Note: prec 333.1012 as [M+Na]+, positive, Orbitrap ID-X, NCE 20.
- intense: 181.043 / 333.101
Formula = C15H16F2N2O3
Smiles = CCCNc1c(F)cc2c(=O)c(C(=O)O)cn(CC)c2c1F
